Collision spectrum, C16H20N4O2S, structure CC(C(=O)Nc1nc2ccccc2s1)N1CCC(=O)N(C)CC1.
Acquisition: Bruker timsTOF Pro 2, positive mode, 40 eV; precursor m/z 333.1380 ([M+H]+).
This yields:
| m/z | rel. int. |
|---|---|
| 112.0764 | 27 |
| 113.1079 | 42 |
| 151.0335 | 3 |
| 155.1187 | 100 |
